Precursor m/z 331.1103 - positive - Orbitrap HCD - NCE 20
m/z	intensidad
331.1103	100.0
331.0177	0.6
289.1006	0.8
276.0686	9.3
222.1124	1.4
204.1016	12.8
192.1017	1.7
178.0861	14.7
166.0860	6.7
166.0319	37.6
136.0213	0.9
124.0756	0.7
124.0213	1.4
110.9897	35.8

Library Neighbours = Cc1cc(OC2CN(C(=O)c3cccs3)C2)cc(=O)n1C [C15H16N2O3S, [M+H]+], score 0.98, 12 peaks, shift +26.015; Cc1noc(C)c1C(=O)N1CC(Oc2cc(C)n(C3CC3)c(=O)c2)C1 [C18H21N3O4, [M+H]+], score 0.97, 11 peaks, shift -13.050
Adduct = [M+H]+
Candidate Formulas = C15H20FO5P (-0.7 ppm), C17H18N2O3S (-2.4 ppm), C9H20ClFN6O2S (-3.3 ppm), C17H15FN2O4 (+4.4 ppm); 39 CHNOPSFCl formulas within 5 ppm
Formula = C17H18N2O3S
Precursor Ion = C17H19N2O3S+
Smiles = Cc1cc(OC2CN(C(=O)c3ccsc3)C2)cc(=O)n1C1CC1
